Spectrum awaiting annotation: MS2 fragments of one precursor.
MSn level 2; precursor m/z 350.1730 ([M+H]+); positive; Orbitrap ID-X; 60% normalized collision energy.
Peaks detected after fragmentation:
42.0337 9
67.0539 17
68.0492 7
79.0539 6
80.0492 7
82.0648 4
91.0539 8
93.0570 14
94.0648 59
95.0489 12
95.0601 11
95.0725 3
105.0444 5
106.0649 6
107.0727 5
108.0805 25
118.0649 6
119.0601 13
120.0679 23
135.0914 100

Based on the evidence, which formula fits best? C17H24ClN5O. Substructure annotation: alcohol; secondary amine; pyrazole; aryl chloride. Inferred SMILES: Cn1cc(CNC2CC(Cn3cc(Cl)cn3)CC2O)c(C2CC2)n1.
